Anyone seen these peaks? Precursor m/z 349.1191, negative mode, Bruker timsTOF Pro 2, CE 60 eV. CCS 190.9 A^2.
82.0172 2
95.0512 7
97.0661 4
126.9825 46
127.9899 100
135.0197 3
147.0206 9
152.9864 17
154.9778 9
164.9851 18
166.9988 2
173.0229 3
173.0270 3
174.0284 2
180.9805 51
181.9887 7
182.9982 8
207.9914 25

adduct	[M-H]-
neutral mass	350.1258
formula	C15H19ClN6O2
groups	amide, pyridine, aryl chloride
name	5-chloro-6-(cyclohexyloxy)-N-[(1-methyl-1H-1,2,3,4-tetrazol-5-yl)methyl]pyridine-3-carboxamide
smiles	O=C(NCc1nnnn1C)c1cnc(OC2CCCCC2)c(Cl)c1
